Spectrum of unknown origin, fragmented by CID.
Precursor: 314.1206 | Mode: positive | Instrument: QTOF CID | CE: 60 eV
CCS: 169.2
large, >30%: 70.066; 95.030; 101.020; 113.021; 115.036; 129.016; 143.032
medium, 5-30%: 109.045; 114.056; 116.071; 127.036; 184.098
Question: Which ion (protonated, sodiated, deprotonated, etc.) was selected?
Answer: [M+H]+
Question: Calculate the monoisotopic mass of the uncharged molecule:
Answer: 313.1126
Question: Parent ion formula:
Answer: C15H18F2NO4+
Question: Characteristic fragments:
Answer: 109.045 = fluorobenzyl; 70.066 = pyrrolinium (proline/pyrrolidine immonium)
Question: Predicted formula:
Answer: C15H17F2NO4
Question: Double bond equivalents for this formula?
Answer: 7
Question: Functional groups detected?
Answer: carboxylic acid; amide; benzene ring; pyrrolidine; aryl fluoride
Question: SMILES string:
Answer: C(CCOc1ccc(F)cc1F)C(=O)N1CCCC1C(=O)O
Question: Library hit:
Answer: 1-[4-(2,4-difluorophenoxy)butanoyl]pyrrolidine-2-carboxylic acid
